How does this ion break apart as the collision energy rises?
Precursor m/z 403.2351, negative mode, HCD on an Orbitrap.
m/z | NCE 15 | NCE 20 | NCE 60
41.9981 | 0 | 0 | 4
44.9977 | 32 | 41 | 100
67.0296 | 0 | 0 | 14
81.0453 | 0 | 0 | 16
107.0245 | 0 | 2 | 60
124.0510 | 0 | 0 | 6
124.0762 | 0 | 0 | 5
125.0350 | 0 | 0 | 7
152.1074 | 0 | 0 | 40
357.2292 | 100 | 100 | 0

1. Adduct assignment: [M+HCOO]-
2. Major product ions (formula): 357.2292 C20H29N4O2-; 152.1074 C9H14NO-; 107.0245 C5H3N2O-; 81.0453 C4H5N2-; 67.0296 C3H3N2-
3. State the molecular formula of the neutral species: C20H30N4O2
4. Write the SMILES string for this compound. CN(C(=O)C1CC2(CCC2)C1)C1CCCN(C(=O)Cc2ccn[nH]2)CC1
